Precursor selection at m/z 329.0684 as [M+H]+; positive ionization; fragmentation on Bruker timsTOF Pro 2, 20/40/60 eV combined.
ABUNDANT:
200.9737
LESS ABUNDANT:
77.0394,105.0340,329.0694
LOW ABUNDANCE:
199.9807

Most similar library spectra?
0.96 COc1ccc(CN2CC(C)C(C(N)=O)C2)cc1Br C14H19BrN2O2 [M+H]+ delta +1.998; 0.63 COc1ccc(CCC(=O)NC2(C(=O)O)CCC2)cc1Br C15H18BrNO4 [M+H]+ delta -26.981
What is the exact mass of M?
328.0615
What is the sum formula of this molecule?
C17H13ClN2O3
Elemental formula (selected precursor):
C17H14ClN2O3+
Molecular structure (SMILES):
CNC(=O)c1ccc(NC(=O)c2coc3ccccc23)c(Cl)c1
Assigned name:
N-[2-chloro-4-(methylcarbamoyl)phenyl]-1-benzofuran-3-carboxamide
